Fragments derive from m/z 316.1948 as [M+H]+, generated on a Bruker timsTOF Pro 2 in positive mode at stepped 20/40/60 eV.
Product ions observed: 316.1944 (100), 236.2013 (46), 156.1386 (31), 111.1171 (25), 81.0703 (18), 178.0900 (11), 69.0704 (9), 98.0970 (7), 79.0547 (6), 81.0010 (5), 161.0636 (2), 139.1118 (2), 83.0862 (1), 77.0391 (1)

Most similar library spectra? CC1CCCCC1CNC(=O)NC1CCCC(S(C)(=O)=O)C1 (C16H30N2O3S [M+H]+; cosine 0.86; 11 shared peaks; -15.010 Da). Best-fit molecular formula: C16H29NO3S. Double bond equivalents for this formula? 3. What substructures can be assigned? amide; sulfone. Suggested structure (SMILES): CCC1CCCCC1C(=O)NC1CCCC(S(C)(=O)=O)C1.
